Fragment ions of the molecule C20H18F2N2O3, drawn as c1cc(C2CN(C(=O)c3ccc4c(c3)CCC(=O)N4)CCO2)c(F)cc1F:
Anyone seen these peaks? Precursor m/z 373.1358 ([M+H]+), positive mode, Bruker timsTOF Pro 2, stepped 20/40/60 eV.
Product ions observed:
-----
1) [91.054 0.07] "C7H7+"
2) [117.060 0.03]
3) [118.066 0.13] "C8H8N+"
4) [146.060 0.12] "C9H8NO+"
5) [174.055 1.00] "C10H8NO2+"
6) [286.106 0.11] "C17H14F2NO+"
7) [373.136 0.35] "C20H19F2N2O3+"
-----
Ion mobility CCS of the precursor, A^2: 281.1
